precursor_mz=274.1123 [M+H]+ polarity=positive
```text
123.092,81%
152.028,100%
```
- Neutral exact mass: 273.1048
- Neutral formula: C13H15N5S
- Resolved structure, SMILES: Cc1c(C(C)Nc2ncnc3sccc23)cnn1C
- Instrument: Bruker timsTOF Pro 2
- Energy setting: 20 eV
- CCS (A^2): 167.7
